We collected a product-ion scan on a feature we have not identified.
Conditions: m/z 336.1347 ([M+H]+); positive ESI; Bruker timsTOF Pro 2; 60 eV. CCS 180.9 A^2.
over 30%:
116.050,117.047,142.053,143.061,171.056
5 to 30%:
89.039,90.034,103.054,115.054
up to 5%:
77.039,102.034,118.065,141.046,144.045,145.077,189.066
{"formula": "C19H17N3O3", "rdbe": "13", "groups": "carboxylic acid; amide; benzene ring; pyrazole", "smiles": "O=C(NCC(C(=O)O)c1ccccc1)c1ccc(-n2cccn2)cc1"}
